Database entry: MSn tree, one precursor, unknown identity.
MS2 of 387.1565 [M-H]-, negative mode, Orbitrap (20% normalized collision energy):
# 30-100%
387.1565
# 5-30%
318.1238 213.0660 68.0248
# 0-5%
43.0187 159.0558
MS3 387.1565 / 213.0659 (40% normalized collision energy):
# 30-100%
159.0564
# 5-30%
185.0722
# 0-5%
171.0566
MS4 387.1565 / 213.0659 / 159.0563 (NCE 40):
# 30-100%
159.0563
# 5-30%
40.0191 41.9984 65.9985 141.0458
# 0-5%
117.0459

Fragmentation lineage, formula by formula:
C21H19N6O2-, minus C9H10N4 gives C12H9N2O2-, minus C3H2O gives C9H7N2O-
From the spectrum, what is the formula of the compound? C21H20N6O2
Annotation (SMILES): O=C(CCCc1nc(=O)c2ccccc2[nH]1)Nc1ccc(Cn2cncn2)cc1
